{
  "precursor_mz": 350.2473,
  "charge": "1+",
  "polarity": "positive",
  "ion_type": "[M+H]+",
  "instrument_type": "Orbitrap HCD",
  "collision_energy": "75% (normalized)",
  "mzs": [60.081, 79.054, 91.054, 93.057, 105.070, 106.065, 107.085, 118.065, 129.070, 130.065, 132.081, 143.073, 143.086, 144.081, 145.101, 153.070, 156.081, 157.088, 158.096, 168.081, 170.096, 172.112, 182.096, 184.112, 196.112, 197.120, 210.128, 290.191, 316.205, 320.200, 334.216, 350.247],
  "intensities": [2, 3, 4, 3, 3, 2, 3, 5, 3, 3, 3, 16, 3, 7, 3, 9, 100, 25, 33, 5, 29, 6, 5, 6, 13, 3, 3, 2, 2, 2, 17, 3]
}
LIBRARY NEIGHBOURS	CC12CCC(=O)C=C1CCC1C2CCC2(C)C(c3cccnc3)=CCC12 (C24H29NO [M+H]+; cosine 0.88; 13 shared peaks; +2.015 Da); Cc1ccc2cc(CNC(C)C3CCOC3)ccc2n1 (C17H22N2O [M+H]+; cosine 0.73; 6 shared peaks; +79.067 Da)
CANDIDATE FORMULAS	C14H29F2N7O (-0.4 ppm), C24H31NO (-1.5 ppm), C19H31F4N (+2.2 ppm), C18H36ClNO3 (+4.7 ppm); 8 CHNOPSFCl formulas within 5 ppm
FORMULA	C24H31NO
FRAGMENTS	170.096 C12H12N+, 158.096 C11H12N+, 156.081 C11H10N+
SMILES	CC12CCC(O)CC1=CCC1C2CCC2(C)C(c3cccnc3)=CCC12
NAME	Abiraterone
